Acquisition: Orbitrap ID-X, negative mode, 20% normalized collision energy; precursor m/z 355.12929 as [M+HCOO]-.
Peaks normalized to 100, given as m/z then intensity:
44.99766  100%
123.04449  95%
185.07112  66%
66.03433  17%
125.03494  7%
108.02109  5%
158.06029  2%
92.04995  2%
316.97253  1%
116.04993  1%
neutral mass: 310.1317
formula: C18H18N2O3
fragments: 185.07112 C11H9N2O-, 125.03494 C5H5N2O2-, 123.04449 C7H7O2-, 108.02109 C6H4O2-, 66.03433 C4H4N-
smiles: COc1ccccc1OCC#CCNC(=O)Nc1ccccc1
